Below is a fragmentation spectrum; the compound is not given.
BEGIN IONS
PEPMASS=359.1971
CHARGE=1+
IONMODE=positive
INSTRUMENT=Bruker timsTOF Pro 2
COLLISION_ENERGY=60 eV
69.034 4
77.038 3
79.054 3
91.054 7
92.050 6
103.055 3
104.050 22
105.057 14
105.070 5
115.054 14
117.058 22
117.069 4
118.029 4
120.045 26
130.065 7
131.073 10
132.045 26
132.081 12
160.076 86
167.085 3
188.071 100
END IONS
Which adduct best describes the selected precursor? [M+H]+. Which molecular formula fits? C20H26N2O4. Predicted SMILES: CC1CC(C)CN(C(=O)COC(=O)c2ccc(N3CCCC3=O)cc2)C1.
